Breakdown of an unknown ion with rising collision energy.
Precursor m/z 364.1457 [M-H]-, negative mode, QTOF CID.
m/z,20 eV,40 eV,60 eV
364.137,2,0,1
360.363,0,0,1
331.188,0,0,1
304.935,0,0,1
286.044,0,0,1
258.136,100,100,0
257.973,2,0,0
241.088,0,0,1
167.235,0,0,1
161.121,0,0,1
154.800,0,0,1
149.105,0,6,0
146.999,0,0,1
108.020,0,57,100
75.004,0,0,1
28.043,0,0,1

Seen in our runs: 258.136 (C13H16N5O-) tops the low-energy scan, 108.020 (C4H2N3O-) tops the high-energy scan.
fragments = 258.136 C13H16N5O-, 108.020 C4H2N3O-
formula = C16H23N5O3S
smiles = CS(=O)(=O)CCn1ccc(NC(=O)c2cc(C3CCCCC3)n[nH]2)n1
